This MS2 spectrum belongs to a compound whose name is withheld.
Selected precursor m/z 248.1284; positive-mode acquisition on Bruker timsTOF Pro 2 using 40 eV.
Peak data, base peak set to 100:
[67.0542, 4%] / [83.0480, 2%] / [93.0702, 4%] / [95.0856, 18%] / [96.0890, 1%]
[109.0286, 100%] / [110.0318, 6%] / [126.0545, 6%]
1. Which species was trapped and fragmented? [M+H-H2O]+
2. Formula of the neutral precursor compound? C14H19NO4
3. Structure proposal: Cc1ccc(C(=O)NCC2(C(=O)O)CCCCC2)o1
